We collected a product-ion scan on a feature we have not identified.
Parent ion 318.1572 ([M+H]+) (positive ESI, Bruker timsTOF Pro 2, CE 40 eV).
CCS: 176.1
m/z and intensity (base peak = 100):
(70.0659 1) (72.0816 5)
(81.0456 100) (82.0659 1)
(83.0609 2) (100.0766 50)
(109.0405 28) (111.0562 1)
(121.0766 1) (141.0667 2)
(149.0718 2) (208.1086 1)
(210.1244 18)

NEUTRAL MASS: 317.1488
FRAGMENTS: 109.0405 C5H5N2O+; 100.0766 C5H10NO+; 81.0456 C4H5N2+
FORMULA: C15H19N5O3
GROUPS: amide, morpholine, pyrazole
SMILES: CC1CN(C(=O)Cc2ccn[nH]2)CC(c2nc(C3CC3)no2)O1
